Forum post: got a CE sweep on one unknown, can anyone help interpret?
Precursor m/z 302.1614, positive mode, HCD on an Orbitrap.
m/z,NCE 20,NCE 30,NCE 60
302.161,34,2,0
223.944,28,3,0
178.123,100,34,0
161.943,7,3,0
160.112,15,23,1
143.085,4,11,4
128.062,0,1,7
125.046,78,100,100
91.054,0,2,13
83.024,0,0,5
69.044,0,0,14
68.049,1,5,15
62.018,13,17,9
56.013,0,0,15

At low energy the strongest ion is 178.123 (C11H16NO+), but at high energy 125.046 (C4H5N4O+) outgrows it.
What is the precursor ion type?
[M+H]+
Give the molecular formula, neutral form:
C15H19N5O2
Q: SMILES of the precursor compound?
Cn1nncc1NC(=O)N1CC(O)C(Cc2ccccc2)C1
